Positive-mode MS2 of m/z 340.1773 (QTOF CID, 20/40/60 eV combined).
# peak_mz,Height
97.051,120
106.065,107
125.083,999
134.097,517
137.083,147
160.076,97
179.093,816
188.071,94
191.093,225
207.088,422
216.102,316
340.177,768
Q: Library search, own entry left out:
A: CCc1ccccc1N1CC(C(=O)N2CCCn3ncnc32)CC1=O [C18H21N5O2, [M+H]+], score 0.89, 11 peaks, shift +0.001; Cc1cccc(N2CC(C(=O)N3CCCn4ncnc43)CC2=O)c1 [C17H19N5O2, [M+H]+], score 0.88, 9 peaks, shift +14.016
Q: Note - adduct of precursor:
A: [M+H]+
Q: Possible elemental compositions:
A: C15H30FNO2S2 (-0.5 ppm), C12H27Cl2N7 (-1.4 ppm), C18H21N5O2 (+1.5 ppm); 34 CHNOPSFCl formulas within 10 ppm
Q: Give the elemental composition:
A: C18H21N5O2
Q: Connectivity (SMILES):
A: CCc1cccc(N2CC(C(=O)N3CCCn4ncnc43)CC2=O)c1
